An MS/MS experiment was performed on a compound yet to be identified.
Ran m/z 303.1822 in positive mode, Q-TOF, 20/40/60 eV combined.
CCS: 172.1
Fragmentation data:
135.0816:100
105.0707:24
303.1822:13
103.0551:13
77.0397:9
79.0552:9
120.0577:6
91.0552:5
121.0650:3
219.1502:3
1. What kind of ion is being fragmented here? [M+H]+
2. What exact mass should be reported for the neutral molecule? 302.1743
3. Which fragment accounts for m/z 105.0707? C8H9+
4. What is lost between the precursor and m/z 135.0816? C7H12N4O
5. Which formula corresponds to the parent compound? C16H22N4O2
6. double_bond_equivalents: 8
7. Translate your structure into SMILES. CCc1c(NC(=O)CC)nnn1CCc1ccc(OC)cc1
